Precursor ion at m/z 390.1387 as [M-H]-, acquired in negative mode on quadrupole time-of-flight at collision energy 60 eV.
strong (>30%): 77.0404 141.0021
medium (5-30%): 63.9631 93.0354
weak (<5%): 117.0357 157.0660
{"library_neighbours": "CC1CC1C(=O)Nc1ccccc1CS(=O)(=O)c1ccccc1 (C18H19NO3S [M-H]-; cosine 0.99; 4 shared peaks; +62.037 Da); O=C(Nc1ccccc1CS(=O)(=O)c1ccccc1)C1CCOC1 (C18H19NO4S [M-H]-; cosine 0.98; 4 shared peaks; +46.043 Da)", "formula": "C20H25NO5S", "fragments": "141.0021 C6H5O2S-, 93.0354 C6H5O-, 77.0404 C6H5-, 63.9631 O2S-", "groups": "amide; sulfone; alcohol; benzene ring; furan", "smiles": "O=C(NCC1(O)CCCCCC1)c1occc1CS(=O)(=O)c1ccccc1", "name": "3-[(benzenesulfonyl)methyl]-N-[(1-hydroxycycloheptyl)methyl]furan-2-carboxamide"}
